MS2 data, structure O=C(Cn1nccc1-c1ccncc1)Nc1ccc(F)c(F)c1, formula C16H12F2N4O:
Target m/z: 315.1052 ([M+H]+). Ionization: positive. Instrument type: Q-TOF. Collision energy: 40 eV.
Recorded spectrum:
130.066 <3>
131.061 <3>
133.077 <3>
146.072 <6> <C8H8N3+>
158.072 <100> <C9H8N3+>
186.066 <6> <C10H8N3O+>
315.106 <23> <C16H13F2N4O+>
